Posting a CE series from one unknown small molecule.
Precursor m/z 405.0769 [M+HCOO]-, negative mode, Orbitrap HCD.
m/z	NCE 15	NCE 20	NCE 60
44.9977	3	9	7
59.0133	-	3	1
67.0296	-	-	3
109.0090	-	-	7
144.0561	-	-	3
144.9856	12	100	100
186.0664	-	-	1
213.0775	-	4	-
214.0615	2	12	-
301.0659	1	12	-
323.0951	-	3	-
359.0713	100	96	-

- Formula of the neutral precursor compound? C17H14ClFN4O2
- Proposed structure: O=C(COc1ccc(F)cc1Cl)NCc1ccc(-n2ccnc2)nc1
